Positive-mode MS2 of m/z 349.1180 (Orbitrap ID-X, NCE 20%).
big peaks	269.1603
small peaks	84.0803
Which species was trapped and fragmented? [M+H]+
Possible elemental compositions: C12H20N4O6S (+1.1 ppm), C12H21Cl2F3N4 (+3.4 ppm), C16H23F2O2PS (-4.9 ppm); 51 CHNOPSFCl formulas within 5 ppm
Provide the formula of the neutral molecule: C12H20N4O6S
Annotate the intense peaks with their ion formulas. 269.1603 C12H21N4O3+
Sum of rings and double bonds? 5
Is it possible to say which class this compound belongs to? Organic acids and derivatives / Carboxylic acids and derivatives
Write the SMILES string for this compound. O=C(NC1CCNCC1)C1CCC2CN1C(=O)N2OS(=O)(=O)O
Compound: Relebactam
